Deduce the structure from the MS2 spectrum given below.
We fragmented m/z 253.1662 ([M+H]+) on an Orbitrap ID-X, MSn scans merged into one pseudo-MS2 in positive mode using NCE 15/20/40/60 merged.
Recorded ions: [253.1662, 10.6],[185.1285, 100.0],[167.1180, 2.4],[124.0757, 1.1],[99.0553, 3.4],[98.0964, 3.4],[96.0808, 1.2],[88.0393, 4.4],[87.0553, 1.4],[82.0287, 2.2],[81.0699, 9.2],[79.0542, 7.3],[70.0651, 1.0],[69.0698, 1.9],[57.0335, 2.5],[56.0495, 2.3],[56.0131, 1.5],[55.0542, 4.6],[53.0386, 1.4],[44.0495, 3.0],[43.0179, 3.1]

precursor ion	C12H21N4O2+
fragments	185.1285 C9H17N2O2+, 98.0964 C6H12N+, 81.0699 C6H9+, 79.0542 C6H7+, 55.0542 C4H7+
formula	C12H20N4O2
groups	alcohol, urea, piperidine, imidazole
smiles	O=C(NCCn1ccnc1)N1CCCC(CO)C1
